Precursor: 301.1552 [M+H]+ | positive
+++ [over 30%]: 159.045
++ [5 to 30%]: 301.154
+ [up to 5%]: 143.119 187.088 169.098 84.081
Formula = C17H20N2O3
Smiles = Cc1oc2ccccc2c1C(=O)N(C)C1CCCCNC1=O
Instrument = Bruker timsTOF Pro 2
Collision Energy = 20 eV
Ccs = 169.7
